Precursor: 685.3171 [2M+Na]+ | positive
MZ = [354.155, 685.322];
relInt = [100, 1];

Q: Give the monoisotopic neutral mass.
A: 331.1644
Q: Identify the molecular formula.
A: C16H21N5O3
Q: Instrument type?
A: Bruker timsTOF Pro 2
Q: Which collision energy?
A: 20 eV
Q: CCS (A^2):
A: 270.5
